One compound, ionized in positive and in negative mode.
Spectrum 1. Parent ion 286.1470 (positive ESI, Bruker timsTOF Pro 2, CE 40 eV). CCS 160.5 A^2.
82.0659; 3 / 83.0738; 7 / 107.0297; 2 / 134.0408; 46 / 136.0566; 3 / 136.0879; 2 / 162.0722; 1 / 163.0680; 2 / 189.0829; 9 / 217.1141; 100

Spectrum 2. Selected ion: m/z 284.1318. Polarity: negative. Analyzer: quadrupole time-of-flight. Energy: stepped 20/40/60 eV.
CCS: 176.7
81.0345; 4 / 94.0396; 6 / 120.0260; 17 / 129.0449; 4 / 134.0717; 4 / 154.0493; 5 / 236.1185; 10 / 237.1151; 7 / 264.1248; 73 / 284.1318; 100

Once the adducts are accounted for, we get 285.1397 from 286.1470 as [M+H]+, 285.1391 from 284.1318 as [M-H]-.
Formula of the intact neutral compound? C15H16FN5. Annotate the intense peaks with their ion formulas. from the [M-H]- precursor, 264.1248 C15H14N5-, 237.1151 C14H13N4-, 134.0717 C7H8N3-, 120.0260 C7H3FN-, 94.0396 C4H4N3-. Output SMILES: N#Cc1ccc(F)cc1CN1CCCCC1c1nc[nH]n1.
